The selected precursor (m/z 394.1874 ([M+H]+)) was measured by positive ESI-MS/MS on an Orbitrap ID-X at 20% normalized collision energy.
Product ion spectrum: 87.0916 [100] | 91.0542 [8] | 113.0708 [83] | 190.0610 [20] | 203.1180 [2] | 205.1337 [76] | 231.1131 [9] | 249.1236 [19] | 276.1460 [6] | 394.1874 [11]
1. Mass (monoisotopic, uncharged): 393.1801
2. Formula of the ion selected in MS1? C21H24N5O3+
3. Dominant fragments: 205.1337 C12H17N2O+; 113.0708 C5H9N2O+; 87.0916 C4H11N2+
4. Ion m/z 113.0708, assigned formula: C5H9N2O+
5. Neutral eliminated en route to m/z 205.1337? C9H7N3O2
6. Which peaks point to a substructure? 91.0542 = benzyl/tropylium
7. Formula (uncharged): C21H23N5O3
8. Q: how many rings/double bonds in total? 13
9. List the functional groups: amide, urea, benzene ring, piperazine, furan, pyrazole
10. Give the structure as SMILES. Cn1cc(NC(=O)N2CCN(C(=O)Cc3ccccc3)CC2)c(-c2ccco2)n1
